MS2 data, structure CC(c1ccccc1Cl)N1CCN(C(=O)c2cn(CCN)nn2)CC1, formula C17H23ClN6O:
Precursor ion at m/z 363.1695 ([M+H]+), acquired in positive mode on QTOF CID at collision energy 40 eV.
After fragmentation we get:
- DOMINANT (30-100%): 103.055; 139.031
- INTERMEDIATE (5-30%): 87.093; 111.056
- MINOR (0-5%): 77.040; 83.061; 94.066; 109.077; 113.071
Ion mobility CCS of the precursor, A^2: 190.2
